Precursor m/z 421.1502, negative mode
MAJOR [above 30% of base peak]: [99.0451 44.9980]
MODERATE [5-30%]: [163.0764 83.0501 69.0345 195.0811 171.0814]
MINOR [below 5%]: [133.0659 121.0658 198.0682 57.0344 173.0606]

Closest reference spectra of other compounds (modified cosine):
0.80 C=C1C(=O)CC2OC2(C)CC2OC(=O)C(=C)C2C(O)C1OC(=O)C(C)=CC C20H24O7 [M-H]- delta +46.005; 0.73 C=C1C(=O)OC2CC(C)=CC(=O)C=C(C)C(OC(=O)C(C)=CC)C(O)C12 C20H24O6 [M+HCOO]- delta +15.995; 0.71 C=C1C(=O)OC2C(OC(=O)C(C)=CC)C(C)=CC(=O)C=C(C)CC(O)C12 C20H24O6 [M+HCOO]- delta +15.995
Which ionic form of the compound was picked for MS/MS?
[M+HCOO]-
Based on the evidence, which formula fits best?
C20H24O7
Instrument:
Orbitrap ID-X
Energy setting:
60% (normalized)
